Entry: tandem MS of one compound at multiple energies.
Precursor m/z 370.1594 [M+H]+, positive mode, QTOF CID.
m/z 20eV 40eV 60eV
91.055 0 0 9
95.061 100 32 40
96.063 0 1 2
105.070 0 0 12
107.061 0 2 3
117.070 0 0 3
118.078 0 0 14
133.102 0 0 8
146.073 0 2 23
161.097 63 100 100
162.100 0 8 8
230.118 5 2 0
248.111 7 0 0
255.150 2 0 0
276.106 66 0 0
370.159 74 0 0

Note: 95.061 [C5H7N2+] is the top peak at low CE, replaced by 161.097 [C11H13O+] once the energy is high.
1. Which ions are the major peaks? 276.106 C15H18NO2S+; 161.097 C11H13O+; 146.073 C8H8N3+; 118.078 C9H10+; 95.061 C5H7N2+
2. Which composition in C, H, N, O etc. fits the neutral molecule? C20H23N3O2S
3. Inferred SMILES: CC(C)(C)c1ccc(C(=O)N2CSCC2C(=O)Nc2ccncc2)cc1
